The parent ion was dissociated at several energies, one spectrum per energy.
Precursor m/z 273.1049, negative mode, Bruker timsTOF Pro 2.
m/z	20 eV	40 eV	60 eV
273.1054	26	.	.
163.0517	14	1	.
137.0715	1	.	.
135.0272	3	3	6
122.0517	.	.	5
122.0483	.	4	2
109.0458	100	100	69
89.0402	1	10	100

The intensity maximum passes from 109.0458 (C7H6F-) at low energy to 89.0402 (C7H5-) at high energy.
ADDUCT	[M-H]-
FRAGMENTS	163.0517 C8H7N2O2-; 109.0458 C7H6F-; 89.0402 C7H5-
FORMULA	C15H15FN2O2
SMILES	Cc1cc(=O)n(C)cc1NC(=O)Cc1cccc(F)c1
